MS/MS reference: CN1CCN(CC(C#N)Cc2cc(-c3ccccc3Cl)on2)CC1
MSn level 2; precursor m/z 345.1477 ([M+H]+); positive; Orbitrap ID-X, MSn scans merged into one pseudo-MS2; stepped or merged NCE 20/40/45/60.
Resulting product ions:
major, > 30 %	345.147 [C18H22ClN4O+] 113.107 [C6H13N2+] 70.065 [C4H8N+]
moderate, 5–30 %	245.048 [C13H10ClN2O+] 182.084 [C12H10N2+] 98.084 [C5H10N2+] 42.034 [C2H4N+]
minor, ≤ 5 %	181.076 [C12H9N2+] 164.026 [C9H7ClN+] 138.994 129.057 [C9H7N+] 101.107 [C5H13N2+] 83.060 [C4H7N2+] 58.065 [C3H8N+]
